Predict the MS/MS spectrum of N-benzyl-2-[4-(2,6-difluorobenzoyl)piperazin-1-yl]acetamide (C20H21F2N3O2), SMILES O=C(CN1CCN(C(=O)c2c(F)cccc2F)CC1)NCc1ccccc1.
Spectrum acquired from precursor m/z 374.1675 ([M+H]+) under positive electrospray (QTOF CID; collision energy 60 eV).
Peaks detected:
91.055 | 3; 113.020 | 7 C6H3F2+; 141.015 | 100 C7H3F2O+; 184.057 | 3 C9H8F2NO+; 210.073 | 7 C11H10F2NO+
Ion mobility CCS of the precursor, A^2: 197.2
